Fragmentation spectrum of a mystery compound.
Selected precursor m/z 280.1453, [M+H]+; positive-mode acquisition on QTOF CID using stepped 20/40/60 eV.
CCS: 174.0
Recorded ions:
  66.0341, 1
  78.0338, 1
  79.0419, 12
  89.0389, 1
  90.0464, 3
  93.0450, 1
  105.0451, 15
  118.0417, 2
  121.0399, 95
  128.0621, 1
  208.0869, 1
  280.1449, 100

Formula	C17H17N3O
Smiles	o1nc(-c2ccncc2)nc1-c1ccccc1CC(C)C
